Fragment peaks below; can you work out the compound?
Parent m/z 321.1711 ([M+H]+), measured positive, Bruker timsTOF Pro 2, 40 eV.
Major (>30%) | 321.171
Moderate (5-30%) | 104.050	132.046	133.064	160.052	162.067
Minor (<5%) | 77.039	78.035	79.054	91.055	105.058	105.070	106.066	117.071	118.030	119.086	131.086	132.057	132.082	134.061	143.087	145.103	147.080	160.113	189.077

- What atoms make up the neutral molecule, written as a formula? C19H20N4O
- Report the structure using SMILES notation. C1Cc2ccccc2CCN(C(=O)c2ccc3nnn(C)c3c2)C1
